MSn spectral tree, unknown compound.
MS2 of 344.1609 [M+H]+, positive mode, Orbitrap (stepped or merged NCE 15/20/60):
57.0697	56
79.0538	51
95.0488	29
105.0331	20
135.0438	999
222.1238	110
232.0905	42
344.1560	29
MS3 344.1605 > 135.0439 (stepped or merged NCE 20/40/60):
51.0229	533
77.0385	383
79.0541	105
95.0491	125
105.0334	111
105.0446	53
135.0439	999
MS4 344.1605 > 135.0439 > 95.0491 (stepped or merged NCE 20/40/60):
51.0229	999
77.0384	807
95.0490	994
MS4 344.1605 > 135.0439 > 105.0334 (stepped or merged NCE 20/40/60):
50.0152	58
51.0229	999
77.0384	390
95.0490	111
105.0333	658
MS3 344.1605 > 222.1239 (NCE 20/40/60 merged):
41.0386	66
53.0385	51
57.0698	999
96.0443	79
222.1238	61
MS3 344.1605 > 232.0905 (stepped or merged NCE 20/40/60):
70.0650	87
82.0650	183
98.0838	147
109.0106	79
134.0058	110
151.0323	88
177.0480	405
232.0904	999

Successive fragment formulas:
C18H22N3O4+ -(C10H15N3O2)-> C8H7O2+ -(C2O)-> C6H7O+
C18H22N3O4+ -(C10H15N3O2)-> C8H7O2+ -(CH2O)-> C7H5O+
C18H22N3O4+ -(C7H6O2)-> C11H16N3O2+
1. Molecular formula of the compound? C18H21N3O4
2. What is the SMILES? CC(C)(C)c1noc(C2CC(=O)N(Cc3ccc4c(c3)OCO4)C2)n1
